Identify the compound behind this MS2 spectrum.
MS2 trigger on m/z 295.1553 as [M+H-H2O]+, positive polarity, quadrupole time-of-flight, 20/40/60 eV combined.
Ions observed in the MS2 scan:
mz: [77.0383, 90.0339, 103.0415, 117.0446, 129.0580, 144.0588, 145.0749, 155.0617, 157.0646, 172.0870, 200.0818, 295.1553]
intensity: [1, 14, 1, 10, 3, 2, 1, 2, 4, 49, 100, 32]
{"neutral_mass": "312.1586", "precursor_ion": "C17H19N4O+", "fragments": "200.0818 C11H10N3O+; 172.0870 C10H10N3+; 157.0646 C11H9O+; 90.0339 C6H4N+", "formula": "C17H20N4O2", "smiles": "CCc1nc(-c2ccc(C(=O)N3CC(O)C4(CC4)C3)cc2)n[nH]1"}
